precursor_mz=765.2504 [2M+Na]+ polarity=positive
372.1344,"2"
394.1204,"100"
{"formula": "C19H21N3O3S", "instrument": "Bruker timsTOF Pro 2", "collision_energy": "stepped 20/40/60 eV", "ccs": "250.0"}
